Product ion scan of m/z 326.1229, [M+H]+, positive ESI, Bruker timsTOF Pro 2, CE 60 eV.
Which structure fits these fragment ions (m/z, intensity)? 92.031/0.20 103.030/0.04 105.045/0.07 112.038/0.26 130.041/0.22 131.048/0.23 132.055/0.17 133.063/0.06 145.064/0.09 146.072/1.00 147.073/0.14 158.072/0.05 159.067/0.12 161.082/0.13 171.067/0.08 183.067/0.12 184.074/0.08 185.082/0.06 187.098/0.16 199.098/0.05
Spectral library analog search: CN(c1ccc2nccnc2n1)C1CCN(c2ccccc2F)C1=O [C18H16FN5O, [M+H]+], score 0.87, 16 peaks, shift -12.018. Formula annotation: C14H14F3N5O. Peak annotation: 187.098 C10H11N4+, 183.067 C10H7N4+, 171.067 C9H7N4+, 161.082 C8H9N4+, 159.067 C8H7N4+, 132.055 C7H6N3+, 112.038 C3H5F3N+, 92.031 C3H4F2N+. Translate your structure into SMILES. CN(c1ccc2nccnc2n1)C1CCN(CC(F)(F)F)C1=O.
